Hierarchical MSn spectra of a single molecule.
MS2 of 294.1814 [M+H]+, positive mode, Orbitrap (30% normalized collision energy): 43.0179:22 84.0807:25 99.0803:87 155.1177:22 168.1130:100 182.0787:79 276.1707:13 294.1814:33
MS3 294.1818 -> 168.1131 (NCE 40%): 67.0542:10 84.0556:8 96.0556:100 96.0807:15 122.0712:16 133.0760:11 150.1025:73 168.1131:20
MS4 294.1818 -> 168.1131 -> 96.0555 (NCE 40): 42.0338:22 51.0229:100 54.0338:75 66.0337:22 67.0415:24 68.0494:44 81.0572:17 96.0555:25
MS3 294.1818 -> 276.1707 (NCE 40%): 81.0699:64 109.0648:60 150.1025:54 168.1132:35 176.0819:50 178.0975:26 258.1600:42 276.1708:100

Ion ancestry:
C15H24N3O3+ -(C7H10O2)-> C8H14N3O+ -(C4H8O)-> C4H6N3+
C15H24N3O3+ -(H2O)-> C15H22N3O2+
Question: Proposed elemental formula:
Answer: C15H23N3O3
Question: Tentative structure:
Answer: CC1CC(C)C(C(=O)Nc2cc(C3CCCOC3)[nH]n2)O1
